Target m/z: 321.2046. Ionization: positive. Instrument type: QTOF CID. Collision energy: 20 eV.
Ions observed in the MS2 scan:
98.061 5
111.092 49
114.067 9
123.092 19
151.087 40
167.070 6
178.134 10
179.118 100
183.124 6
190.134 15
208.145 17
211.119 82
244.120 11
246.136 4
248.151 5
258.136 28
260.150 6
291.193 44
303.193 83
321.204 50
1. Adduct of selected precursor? [M+H]+
2. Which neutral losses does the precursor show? H2O (water) to 303.193; CH2O (formaldehyde) to 291.193
3. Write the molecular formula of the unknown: C15H24N6O2
4. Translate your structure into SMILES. Cc1nn(C)c(C)c1C1OCCC1NCc1nc(N(C)C)no1
